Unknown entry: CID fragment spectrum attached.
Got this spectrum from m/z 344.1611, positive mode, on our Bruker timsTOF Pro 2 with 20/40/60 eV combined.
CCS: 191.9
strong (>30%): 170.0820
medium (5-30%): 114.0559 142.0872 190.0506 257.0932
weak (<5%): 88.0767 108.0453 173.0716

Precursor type [M+H]+; M(neutral) = 344.1611 - 1.0073 = 343.1538 Da.
Against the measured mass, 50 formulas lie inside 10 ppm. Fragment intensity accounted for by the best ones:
C11H21N9O2S -0.2 ppm, 100%
C18H21N3O4 +1.8 ppm, 100%
C13H22ClN7O2 +4.3 ppm, 98%
C12H22N7O3P +4.8 ppm, 100%
C11H18FN9O3 +6.3 ppm, 100%
Candidate C18H21N3O4 preferred (+1.8 ppm, RDBE 10); candidates such as C11H21N9O2S achieve the same coverage only with more heteroatom kinds.
Formulas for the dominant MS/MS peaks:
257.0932 C14H13N2O3+, loss of morpholine (C4H9NO)
170.0820 C8H12NO3+, loss of C10H10N2O
142.0872 C7H12NO2+, loss of C11H10N2O2
114.0559 C5H8NO2+, loss of C13H14N2O2
108.0453 C6H6NO+, loss of C12H16N2O3
Identity: N-(2-cyclopropyl-1,3-benzoxazol-5-yl)-4-(morpholin-4-yl)-4-oxobutanamide, C18H21N3O4, structure O=C(CCC(=O)N1CCOCC1)Nc1ccc2oc(C3CC3)nc2c1.
